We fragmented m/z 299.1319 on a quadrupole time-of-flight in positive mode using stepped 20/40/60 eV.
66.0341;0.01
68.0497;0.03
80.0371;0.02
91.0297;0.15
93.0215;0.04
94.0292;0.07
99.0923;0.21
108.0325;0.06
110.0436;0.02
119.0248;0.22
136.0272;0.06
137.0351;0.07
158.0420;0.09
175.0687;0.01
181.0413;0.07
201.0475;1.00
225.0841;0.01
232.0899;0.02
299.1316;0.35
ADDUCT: [M+H]+
CANDIDATE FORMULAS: C13H16F2N4O2 (+1.6 ppm), C12H20F2O6 (+6.1 ppm), C16H23FS2 (+7.1 ppm), C8H19FN6O3S (+7.7 ppm); 30 CHNOPSFCl formulas within 10 ppm
FORMULA: C13H16F2N4O2
FRAGMENTS: 201.0475 C8H7F2N2O2+, 181.0413 C8H6FN2O2+, 158.0420 C7H6F2NO+, 137.0351 C6H5N2O2+, 136.0272 C6H4N2O2+, 99.0923 C5H11N2+, 94.0292 C5H4NO+
SMILES: CC(CC#N)N(C)C(=O)Nc1cccc(OCC(F)F)n1
